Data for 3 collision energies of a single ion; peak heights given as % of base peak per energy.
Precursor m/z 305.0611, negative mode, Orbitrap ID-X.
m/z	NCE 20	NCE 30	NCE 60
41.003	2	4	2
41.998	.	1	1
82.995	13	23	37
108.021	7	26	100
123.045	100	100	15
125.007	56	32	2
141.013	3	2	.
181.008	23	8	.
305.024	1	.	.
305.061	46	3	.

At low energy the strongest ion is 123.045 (C7H7O2-), but at high energy 108.021 (C6H4O2-) outgrows it.
Adduct: [M-H]-
Fragments: 181.008 C7H5N2O2S-, 123.045 C7H7O2-, 108.021 C6H4O2-, 82.995 C4H3S-
Formula: C14H14N2O4S
Smiles: COc1ccccc1OCC(=O)NNC(=O)c1cccs1
